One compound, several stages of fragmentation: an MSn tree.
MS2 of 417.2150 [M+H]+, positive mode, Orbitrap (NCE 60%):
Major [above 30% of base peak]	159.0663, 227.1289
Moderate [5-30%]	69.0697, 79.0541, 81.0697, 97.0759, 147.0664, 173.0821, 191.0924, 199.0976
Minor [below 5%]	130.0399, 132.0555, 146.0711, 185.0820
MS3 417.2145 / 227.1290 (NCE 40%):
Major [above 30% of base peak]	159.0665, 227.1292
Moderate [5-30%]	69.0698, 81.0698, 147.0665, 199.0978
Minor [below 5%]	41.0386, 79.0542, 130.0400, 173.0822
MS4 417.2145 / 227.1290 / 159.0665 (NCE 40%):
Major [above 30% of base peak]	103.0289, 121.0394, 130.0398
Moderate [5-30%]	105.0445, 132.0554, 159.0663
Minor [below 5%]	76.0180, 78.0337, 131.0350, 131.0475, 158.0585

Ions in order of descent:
C22H25N8O+, minus C9H10N4O gives C13H15N4+, minus C5H8 gives C8H7N4+
Determine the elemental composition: C22H24N8O. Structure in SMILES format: N1(c2ncnc3cnccc23)CCC(COc2cc(-n3nc(C)cc3C)ncn2)CC1.
